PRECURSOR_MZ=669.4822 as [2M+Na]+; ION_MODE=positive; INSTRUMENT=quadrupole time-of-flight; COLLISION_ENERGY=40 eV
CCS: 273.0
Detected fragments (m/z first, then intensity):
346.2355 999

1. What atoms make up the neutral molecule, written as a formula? C19H33NO3
2. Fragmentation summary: 346.2355 C19H33NNaO3+
3. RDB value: 4
